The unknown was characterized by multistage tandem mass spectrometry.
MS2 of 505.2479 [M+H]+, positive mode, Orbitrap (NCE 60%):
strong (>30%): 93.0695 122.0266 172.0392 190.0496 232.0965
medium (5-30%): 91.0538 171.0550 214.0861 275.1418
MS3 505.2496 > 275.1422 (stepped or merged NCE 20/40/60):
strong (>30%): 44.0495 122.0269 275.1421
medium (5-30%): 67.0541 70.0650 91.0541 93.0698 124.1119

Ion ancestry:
C25H37N4O5S+ -(C13H14N2O2)-> C12H23N2O3S+
1. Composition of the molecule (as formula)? C25H36N4O5S
2. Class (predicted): Organoheterocyclic compounds > Quinolines and derivatives
3. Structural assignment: CC(C)n1c(=O)c(C(=O)NC2CC3CCC(C2)N3CC(O)CN(C)S(C)(=O)=O)cc2ccccc21
4. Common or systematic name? Velusetrag
